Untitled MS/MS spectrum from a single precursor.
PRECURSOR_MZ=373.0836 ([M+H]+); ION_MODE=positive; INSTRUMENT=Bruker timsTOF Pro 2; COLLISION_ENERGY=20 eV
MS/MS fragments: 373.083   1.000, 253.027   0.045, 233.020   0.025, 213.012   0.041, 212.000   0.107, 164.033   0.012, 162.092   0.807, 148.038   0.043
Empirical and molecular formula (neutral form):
C16H15F3N2O3S
Proposed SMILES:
O=S(=O)(c1cccnc1C(F)(F)F)N1CCOCC1c1ccccc1
